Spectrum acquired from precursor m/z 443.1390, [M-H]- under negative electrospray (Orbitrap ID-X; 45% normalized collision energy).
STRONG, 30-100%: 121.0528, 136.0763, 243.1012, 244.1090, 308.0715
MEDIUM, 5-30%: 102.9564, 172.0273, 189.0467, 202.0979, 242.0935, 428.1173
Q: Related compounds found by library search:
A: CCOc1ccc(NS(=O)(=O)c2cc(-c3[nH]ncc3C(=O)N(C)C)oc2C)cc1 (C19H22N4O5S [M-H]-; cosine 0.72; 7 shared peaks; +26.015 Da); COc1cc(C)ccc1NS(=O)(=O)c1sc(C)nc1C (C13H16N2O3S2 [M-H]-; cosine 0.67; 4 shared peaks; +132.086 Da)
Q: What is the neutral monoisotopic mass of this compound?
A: 444.1467
Q: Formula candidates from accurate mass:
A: C21H24N4O5S (-1.0 ppm), C22H25FN4OS2 (+2.0 ppm), C14H21FN10O4S (+2.4 ppm), C12H29ClF3N6O2PS (+2.7 ppm), C18H22F6N2O4 (-4.7 ppm); 130 CHNOPSFCl formulas within 5 ppm
Q: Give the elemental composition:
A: C21H24N4O5S
Q: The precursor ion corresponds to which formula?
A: C21H23N4O5S-
Q: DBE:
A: 12
Q: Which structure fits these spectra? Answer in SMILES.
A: COc1ccc(NS(=O)(=O)c2cc(-c3[nH]ncc3C(=O)N3CCCC3)oc2C)c(C)c1
Q: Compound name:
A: N-(4-METHOXY-2-METHYLPHENYL)-2-METHYL-5-[4-(PYRROLIDINE-1-CARBONYL)-1H-PYRAZOL-5-YL]FURAN-3-SULFONAMIDE
